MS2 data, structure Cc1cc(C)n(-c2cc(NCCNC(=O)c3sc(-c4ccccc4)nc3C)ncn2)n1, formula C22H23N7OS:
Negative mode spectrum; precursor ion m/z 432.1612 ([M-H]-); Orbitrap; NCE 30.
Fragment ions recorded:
mz,intensity,formula
41.9980,100,CNO-
70.9955,26,
174.0376,44,C10H8NS-
188.0929,6,C9H10N5-
257.1148,76,C12H13N6O-
